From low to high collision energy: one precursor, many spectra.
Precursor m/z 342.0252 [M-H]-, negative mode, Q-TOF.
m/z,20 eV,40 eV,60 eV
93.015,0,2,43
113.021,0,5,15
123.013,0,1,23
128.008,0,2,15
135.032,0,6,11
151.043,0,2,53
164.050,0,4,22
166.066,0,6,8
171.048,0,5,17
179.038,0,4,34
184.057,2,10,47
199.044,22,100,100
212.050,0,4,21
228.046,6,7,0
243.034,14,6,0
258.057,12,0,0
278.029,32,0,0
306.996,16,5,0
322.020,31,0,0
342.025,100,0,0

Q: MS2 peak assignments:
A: 322.020 C14H9FNO5S-, 306.996 C13H6FNO5S-, 278.029 C13H9FNO3S-, 135.032 C7H5NO2-, 128.008 C6H2F2O-, 113.021 C6H3F2-, 93.015 C6H2F-
Q: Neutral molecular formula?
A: C14H11F2NO5S
Q: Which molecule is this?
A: 4-(2,4-difluoro-6-methoxybenzenesulfonamido)benzoic acid
Q: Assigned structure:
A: COc1cc(F)cc(F)c1S(=O)(=O)Nc1ccc(C(=O)O)cc1
